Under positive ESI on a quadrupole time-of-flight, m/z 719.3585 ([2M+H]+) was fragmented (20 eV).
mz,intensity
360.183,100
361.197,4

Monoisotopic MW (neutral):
359.1746
Identify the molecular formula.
C21H21N5O
Annotate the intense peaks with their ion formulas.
360.183 C21H22N5O+
